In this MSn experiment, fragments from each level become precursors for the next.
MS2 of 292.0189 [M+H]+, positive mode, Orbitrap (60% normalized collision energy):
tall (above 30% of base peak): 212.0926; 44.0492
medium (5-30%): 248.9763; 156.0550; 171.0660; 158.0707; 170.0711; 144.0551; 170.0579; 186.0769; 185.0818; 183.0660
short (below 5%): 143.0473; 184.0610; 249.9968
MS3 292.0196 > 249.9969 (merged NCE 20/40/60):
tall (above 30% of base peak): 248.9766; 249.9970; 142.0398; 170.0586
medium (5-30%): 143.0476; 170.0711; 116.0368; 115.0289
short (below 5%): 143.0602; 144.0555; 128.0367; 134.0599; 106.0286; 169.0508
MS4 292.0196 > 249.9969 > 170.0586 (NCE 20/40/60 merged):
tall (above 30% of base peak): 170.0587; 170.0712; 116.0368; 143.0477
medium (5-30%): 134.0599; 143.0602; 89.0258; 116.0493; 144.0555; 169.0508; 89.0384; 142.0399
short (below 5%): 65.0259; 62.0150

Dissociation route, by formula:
C11H11BrN5+ -(CH2N2)-> C10H9BrN3+
Formula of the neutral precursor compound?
C11H10BrN5
SMILES:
N1CCN=C1Nc1ccc2nccnc2c1Br
Compound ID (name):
brimonidine
